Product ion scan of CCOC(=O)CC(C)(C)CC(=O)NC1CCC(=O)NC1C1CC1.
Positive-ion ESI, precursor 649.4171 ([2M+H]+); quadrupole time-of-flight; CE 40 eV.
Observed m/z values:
325.213 [74%], 308.188 [7%], 279.171 [100%], 262.144 [13%], 171.102 [37%], 155.119 [10%],
143.071 [3%], 138.092 [21%]
CCS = 257.9
